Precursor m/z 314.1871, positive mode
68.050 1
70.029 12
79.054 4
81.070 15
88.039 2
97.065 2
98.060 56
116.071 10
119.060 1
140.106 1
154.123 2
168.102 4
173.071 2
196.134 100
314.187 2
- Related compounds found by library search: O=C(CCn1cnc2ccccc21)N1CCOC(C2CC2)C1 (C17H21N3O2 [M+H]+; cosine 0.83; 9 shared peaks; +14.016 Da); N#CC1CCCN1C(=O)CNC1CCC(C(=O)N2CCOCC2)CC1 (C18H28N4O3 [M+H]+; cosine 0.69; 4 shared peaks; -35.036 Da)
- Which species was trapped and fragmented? [M+H]+
- Neutral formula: C18H23N3O2
- Groups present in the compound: amide, benzene ring, morpholine, imidazole
- Annotated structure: O=C(CCn1cnc2ccccc21)N1CCOC2CCCCC21
- MS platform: Bruker timsTOF Pro 2
- Collision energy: 40 eV
- CCS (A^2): 178.6
